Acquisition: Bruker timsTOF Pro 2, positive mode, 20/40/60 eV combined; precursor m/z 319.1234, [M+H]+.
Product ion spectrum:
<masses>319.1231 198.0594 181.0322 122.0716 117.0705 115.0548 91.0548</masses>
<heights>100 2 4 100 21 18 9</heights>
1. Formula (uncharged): C15H18N4O2S
2. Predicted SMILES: c12ccc(S(=O)(=O)NC3CCCn4ncnc43)cc1CCC2
